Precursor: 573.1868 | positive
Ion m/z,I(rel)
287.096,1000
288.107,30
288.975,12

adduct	[2M+H]+
formula	C13H16ClFN2O2
instrument	Bruker timsTOF Pro 2
collision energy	20 eV
ccs	228.3
